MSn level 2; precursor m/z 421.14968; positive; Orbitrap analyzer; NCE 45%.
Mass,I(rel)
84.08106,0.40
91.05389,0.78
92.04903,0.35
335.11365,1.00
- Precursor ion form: [M+Na]+
- State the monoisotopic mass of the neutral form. 398.1608
- Which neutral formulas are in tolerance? C17H23FN4O6 (+0.7 ppm), C19H27ClN2O5 (-1.0 ppm), C10H26ClF3N8OS (+3.4 ppm), C15H28F2N4O2S2 (-4.3 ppm); 60 CHNOPSFCl formulas within 5 ppm
- Which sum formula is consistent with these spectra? C19H27ClN2O5
- Label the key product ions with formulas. 335.11365 C15H21ClN2NaO3+, 91.05389 C7H7+, 84.08106 C5H10N+
- Can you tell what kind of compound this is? Hybrid peptides
- Predicted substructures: ester; amide; methoxy; carbamate; benzene ring; aryl chloride
- Inferred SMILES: COC(=O)CC(NC(=O)C(NC(=O)OC(C)C)C(C)C)c1ccc(Cl)cc1
- What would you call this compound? (S,S)-Valifenalate
